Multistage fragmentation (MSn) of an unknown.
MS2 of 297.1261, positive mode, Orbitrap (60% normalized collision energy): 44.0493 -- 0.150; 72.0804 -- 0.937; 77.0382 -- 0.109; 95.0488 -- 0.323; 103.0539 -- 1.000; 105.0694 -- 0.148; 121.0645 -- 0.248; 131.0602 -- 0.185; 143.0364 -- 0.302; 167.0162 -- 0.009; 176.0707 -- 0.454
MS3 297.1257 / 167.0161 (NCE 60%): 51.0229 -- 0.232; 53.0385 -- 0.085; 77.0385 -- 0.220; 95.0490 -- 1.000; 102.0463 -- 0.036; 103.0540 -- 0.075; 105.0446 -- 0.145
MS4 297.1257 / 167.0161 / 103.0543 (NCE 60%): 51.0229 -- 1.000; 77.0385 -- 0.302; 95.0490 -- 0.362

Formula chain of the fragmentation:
C14H21N2O3S+, minus C6H14N2O gives C8H7O2S+, minus O2S gives C8H7+
Question: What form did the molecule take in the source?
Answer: [M+H]+
Question: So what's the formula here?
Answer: C14H20N2O3S
Question: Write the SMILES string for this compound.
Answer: C=Cc1ccc(S(=O)(=O)N(CCC)CC(=O)NC)cc1
